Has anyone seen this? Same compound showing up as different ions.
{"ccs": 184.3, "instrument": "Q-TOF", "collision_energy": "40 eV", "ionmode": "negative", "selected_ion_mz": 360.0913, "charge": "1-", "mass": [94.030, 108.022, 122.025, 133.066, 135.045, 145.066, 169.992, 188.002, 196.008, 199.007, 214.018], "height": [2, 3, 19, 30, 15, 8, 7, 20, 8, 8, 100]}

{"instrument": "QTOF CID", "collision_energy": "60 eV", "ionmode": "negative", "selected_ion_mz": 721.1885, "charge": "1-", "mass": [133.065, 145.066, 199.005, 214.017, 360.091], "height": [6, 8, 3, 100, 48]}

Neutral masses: 361.0986 from 360.0913 as [M-H]-; 361.0979 from 721.1885 as [2M-H]-.
{"formula": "C18H19NO5S", "fragments": "from the [2M-H]- precursor, 360.091 C18H18NO5S-, 214.017 C8H8NO4S-, 145.066 C10H9O-, 133.065 C9H9O-", "name": "N-[(3,4-dihydro-2H-1-benzopyran-4-yl)methyl]-2,3-dihydro-1,4-benzodioxine-5-sulfonamide", "smiles": "O1CCOc2cccc(S(=O)(=O)NCC3CCOc4ccccc43)c21"}
